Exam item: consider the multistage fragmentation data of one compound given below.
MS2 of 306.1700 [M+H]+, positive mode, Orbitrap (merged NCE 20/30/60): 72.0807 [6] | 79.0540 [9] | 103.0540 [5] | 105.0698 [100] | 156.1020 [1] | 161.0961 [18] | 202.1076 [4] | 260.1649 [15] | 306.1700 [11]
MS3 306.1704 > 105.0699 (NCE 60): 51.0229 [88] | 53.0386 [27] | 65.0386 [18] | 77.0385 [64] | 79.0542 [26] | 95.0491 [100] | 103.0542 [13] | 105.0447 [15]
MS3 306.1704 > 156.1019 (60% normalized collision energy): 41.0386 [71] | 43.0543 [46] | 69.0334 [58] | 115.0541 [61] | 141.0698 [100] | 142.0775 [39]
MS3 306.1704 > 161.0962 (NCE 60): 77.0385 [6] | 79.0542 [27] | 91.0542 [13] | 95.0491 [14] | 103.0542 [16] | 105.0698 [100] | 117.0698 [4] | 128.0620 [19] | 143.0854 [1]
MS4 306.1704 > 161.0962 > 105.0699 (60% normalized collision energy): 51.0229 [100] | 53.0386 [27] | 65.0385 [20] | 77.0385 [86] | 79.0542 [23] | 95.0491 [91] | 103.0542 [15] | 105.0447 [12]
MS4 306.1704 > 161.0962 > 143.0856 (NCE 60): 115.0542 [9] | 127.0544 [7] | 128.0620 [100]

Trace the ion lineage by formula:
C17H24NO4+ -(C9H15NO4)-> C8H9+
C17H24NO4+ -(C9H10O2)-> C8H14NO2+
C17H24NO4+ -(C6H11NO3)-> C11H13O+ -(C3H4O)-> C8H9+
C17H24NO4+ -(C6H11NO3)-> C11H13O+ -(H2O)-> C11H11+
formula: C17H23NO4
smiles: CCCN(Cc1ccc(C)cc1)C(=O)C1CCC(C(=O)O)O1
